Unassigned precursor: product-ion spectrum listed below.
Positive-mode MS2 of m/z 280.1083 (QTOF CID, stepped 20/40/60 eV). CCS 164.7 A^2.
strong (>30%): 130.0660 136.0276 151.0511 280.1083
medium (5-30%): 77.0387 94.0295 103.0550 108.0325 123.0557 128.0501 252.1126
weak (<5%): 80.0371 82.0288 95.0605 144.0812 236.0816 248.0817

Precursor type [M+H]+; M(neutral) = 280.1083 - 1.0073 = 279.1010 Da.
Within 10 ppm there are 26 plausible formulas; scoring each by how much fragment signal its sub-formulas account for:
C8H15ClFN7O -0.1 ppm, 93%
C7H15FN7O2P +0.5 ppm, 96%
C16H13N3O2 +0.9 ppm, 96%
C13H14FN3O3 -3.2 ppm, 96%
Fragment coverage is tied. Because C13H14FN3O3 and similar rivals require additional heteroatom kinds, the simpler C16H13N3O2 is chosen (+0.9 ppm; RDBE 12).
Peak-by-peak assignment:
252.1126 C15H14N3O+, loss of carbon monoxide (CO)
151.0511 C7H7N2O2+, loss of C9H7N
136.0276 C6H4N2O2+, loss of C10H10N
130.0660 C9H8N+, loss of C7H6N2O2
123.0557 C6H7N2O+, loss of C10H7NO
108.0325 C5H4N2O+, loss of C11H10NO
94.0295 C5H4NO+, loss of C11H10N2O
Q: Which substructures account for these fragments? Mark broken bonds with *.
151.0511 *C(=O)Nc1cnccc1OC
136.0276 *Oc1ccncc1NC(*)=O
130.0660 *c1nccc2ccccc12
123.0557 *Nc1cnccc1OC
Conclusion: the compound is COc1ccncc1NC(=O)c1nccc2ccccc12, formula C16H13N3O2.
